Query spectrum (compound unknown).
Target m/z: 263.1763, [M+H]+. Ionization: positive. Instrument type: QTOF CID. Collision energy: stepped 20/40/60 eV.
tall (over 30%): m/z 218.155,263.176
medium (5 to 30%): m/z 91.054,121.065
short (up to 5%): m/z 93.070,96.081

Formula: C15H22N2O2. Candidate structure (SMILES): COc1ccccc1CC1CCCN(CC(N)=O)C1.
